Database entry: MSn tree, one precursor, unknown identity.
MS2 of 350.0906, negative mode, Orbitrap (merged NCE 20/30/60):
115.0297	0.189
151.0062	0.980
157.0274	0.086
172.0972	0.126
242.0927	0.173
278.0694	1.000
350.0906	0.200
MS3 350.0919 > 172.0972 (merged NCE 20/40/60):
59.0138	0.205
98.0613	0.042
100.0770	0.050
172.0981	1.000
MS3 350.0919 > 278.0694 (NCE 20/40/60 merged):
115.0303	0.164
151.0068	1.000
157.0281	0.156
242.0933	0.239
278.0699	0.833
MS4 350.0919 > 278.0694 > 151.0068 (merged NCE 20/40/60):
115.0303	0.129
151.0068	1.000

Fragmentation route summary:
C16H17ClN3O4- -(C8H3ClN2O)-> C8H14NO3-
C16H17ClN3O4- -(C3H4O2)-> C13H13ClN3O2- -(C6H9NO2)-> C7H4ClN2-
1. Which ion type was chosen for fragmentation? [M-H]-
2. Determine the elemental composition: C16H18ClN3O4
3. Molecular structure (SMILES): O=C(O)CCN(CC1CCCO1)C(=O)c1cnn2cccc(Cl)c12
